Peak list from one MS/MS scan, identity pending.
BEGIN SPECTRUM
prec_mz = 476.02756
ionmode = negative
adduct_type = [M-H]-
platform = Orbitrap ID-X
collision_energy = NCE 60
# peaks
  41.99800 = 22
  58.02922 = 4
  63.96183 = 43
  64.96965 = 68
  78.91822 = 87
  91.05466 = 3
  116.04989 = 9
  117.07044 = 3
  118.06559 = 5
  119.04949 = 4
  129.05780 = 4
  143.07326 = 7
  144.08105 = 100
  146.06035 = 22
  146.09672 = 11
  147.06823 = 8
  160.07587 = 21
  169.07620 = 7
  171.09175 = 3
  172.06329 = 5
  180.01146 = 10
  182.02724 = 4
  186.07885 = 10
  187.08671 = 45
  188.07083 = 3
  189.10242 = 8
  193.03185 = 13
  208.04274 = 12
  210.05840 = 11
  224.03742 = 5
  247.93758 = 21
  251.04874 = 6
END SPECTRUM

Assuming [M-H]-, subtracting the adduct gives 476.02756 + 1.0073 = 477.0348 Da for the neutral.
Elemental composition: C20H20BrN3O4S, -2.0 ppm, RDBE 12.
Key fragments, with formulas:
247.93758 C7H7BrNO2S-, loss of C13H12N2O2
210.05840 C10H12NO2S-, loss of C10H7BrN2O2
208.04274 C10H10NO2S-, loss of C10H9BrN2O2
187.08671 C11H11N2O-, loss of C9H8BrNO3S
144.08105 C10H10N-, loss of C10H9BrN2O4S
78.91822 Br-, loss of C20H19N3O4S; bromide
64.96965 HO2S-, loss of C20H18BrN3O2
63.96183 O2S-, loss of C20H19BrN3O2
41.99800 CNO-, loss of C19H19BrN2O3S; cyanate
Rough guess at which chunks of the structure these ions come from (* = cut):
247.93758 *S(=O)(=O)NCc1ccc(Br)cc1
187.08671 *Nc1onc(C)c1-c1ccc(C)c(*)c1
Spectrum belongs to N-[4-(3-{[(4-BROMOPHENYL)METHYL]SULFAMOYL}-4-METHYLPHENYL)-3-METHYL-1,2-OXAZOL-5-YL]ACETAMIDE (C20H20BrN3O4S); structure given as CC(=O)Nc1onc(C)c1-c1ccc(C)c(S(=O)(=O)NCc2ccc(Br)cc2)c1.
